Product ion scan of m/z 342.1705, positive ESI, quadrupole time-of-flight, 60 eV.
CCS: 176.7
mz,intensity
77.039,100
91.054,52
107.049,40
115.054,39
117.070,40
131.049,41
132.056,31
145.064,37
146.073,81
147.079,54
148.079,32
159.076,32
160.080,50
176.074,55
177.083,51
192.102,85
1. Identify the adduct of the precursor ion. [M+H]+
2. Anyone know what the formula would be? C20H23NO4
3. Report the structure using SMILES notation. COc1cc2c(cc1OC)CCN(C(=O)COc1ccccc1)CC2
